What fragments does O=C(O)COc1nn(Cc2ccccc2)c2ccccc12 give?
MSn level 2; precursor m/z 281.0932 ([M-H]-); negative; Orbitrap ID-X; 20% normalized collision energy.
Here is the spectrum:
1) 102.035/26
2) 132.033/520
3) 145.041/92
4) 146.049/42
5) 159.056/174
6) 177.067/34
7) 207.069/27
8) 208.076/281
9) 223.087/1000
10) 237.103/73
11) 281.092/38
